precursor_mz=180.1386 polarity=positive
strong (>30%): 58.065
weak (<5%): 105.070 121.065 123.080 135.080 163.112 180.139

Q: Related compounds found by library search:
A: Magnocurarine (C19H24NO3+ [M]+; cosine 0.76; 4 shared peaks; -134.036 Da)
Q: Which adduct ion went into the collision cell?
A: [M+H]+
Q: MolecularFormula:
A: C11H17NO
Q: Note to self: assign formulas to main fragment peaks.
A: 163.112 C11H15O+; 121.065 C8H9O+; 58.065 C3H8N+
Q: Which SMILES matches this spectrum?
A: c1(C)cccc(C)c1OCC(C)N
Q: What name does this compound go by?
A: Mexiletine
Q: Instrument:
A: Orbitrap ID-X
Q: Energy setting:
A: NCE 20%
